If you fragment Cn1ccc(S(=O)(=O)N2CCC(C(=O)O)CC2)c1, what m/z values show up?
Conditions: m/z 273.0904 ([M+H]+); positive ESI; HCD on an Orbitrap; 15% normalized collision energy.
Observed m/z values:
82.065 [5] 112.076 [90] 144.011 [100] 173.038 [10]
209.129 [6] 227.085 [53] 255.080 [100] 273.090 [77]
